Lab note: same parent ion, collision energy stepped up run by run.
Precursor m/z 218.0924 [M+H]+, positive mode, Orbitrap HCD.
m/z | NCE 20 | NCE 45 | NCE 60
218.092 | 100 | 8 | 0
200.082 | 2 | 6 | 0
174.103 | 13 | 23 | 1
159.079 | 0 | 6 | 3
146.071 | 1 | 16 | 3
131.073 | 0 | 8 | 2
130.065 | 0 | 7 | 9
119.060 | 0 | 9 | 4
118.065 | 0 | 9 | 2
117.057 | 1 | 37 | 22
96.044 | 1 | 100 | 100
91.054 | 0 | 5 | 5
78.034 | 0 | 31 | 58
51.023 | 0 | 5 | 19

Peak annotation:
174.103 C10H12N3+, 146.071 C8H8N3+, 78.034 C5H4N+
Which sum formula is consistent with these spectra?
C11H11N3O2
Give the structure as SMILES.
CCc1c(C(=O)O)cnn1-c1ccccn1
